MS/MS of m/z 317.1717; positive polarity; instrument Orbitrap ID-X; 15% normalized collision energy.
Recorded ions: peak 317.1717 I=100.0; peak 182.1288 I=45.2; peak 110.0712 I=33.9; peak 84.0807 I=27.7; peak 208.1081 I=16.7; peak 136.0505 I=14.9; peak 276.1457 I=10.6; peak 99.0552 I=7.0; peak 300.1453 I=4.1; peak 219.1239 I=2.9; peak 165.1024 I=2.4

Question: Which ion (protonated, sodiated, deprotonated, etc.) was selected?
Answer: [M+H]+
Question: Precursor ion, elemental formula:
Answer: C15H21N6O2+
Question: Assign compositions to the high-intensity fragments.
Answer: 182.1288 C9H16N3O+, 110.0712 C5H8N3+, 84.0807 C5H10N+
Question: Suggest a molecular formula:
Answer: C15H20N6O2
Question: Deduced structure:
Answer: Cc1ncc(NC(=O)NC2CCCC2Oc2cnn(C)c2)cn1
